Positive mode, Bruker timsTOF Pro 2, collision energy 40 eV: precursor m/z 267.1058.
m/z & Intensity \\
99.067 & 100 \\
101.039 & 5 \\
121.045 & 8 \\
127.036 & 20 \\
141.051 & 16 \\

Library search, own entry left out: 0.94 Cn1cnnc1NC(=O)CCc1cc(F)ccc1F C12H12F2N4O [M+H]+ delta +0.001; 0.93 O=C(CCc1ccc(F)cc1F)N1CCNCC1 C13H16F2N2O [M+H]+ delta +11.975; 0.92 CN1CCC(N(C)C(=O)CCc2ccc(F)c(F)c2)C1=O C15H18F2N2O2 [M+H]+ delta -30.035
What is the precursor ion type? [M+H]+
Chemical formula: C12H12F2N4O
Identify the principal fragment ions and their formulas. 141.051 C8H7F2+, 127.036 C7H5F2+, 121.045 C8H6F+, 101.039 C8H5+, 99.067 C3H7N4+
double_bond_equivalents: 8
Elucidated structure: Cn1cnnc1NC(=O)CCc1ccc(F)cc1F
